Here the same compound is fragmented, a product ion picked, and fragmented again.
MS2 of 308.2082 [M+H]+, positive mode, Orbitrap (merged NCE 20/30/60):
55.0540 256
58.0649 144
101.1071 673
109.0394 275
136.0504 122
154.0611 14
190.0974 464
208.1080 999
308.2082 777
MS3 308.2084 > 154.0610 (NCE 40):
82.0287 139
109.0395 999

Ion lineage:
C15H26N5O2+ -(C9H18N2)-> C6H8N3O2+
Formula: C15H25N5O2. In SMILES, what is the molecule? COc1nccc(C(=O)NCC(C)(C)N2CCN(C)CC2)n1.
